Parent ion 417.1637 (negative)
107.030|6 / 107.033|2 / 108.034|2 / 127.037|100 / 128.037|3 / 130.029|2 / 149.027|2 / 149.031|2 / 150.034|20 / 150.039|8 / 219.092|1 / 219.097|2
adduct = [M+HCOO]-
neutral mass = 372.1649
formula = C21H22F2N2O2
precursor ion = C22H23F2N2O4-
fragments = 127.037 C7H5F2-, 107.030 C7H4F-
rdbe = 11
smiles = O=C(Cc1cccc(F)c1F)NC1CCN(C(=O)CCc2ccccc2)C1
name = 2-(2,3-difluorophenyl)-N-[1-(3-phenylpropanoyl)pyrrolidin-3-yl]acetamide
instrument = Bruker timsTOF Pro 2
collision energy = 60 eV
ccs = 200.7
